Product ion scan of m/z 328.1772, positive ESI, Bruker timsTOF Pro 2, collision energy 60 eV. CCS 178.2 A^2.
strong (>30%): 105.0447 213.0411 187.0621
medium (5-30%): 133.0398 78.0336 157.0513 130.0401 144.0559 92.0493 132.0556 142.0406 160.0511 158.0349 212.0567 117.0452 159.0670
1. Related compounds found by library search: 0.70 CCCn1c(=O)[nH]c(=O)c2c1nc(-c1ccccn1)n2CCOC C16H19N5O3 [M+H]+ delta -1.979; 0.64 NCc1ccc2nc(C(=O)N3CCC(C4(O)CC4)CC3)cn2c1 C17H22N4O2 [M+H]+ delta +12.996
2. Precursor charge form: [M+H]+
3. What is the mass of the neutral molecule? 327.1695
4. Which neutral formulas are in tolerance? C14H30FNO2S2 (-0.8 ppm), C17H21N5O2 (+1.2 ppm), C12H24F3N5S (-1.6 ppm), C15H20F3N5 (+8.7 ppm); 30 CHNOPSFCl formulas within 10 ppm
5. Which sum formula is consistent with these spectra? C17H21N5O2
6. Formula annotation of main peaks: 213.0411 C10H5N4O2+, 187.0621 C9H7N4O+, 78.0336 C5H4N+
7. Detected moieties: pyridine, imidazole, pyrimidine
8. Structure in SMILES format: CCCCn1c(-c2ccccn2)nc2c1c(=O)[nH]c(=O)n2CCC
